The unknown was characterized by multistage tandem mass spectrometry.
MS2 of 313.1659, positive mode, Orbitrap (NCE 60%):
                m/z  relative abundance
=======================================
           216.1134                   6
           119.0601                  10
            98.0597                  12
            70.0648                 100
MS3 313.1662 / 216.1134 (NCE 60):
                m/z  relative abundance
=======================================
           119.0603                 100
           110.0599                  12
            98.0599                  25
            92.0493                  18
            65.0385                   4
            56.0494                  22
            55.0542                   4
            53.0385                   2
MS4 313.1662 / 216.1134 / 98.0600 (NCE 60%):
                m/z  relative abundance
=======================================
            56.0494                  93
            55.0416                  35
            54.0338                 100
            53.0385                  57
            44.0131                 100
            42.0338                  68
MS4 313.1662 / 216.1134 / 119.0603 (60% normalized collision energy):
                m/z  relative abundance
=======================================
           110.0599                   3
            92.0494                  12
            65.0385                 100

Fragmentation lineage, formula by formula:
C17H21N4O2+, minus C5H7NO gives C12H14N3O+, minus C7H6N2 gives C5H8NO+
C17H21N4O2+, minus C5H7NO gives C12H14N3O+, minus C5H7NO gives C7H7N2+
Which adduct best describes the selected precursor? [M+H]+
Which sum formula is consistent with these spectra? C17H20N4O2
Assigned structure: CCc1cc(=O)nc(-c2cccc(NC(=O)C3CCCN3)c2)[nH]1
